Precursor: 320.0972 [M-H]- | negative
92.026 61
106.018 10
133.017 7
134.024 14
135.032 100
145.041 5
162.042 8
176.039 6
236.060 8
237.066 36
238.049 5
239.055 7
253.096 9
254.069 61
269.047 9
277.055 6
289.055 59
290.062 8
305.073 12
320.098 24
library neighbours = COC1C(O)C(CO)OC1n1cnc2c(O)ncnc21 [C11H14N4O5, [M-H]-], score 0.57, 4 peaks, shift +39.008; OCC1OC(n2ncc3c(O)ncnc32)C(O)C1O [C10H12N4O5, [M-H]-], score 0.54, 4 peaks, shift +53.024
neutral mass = 321.1037
formula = C14H13F2N5O2
precursor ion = C14H12F2N5O2-
groups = benzene ring; pyrazole; pyrimidine
smiles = CN(Cc1ccc(OC(F)F)cc1)c1nc(=O)c2cn[nH]c2[nH]1
instrument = Bruker timsTOF Pro 2
collision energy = 40 eV
ccs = 177.0
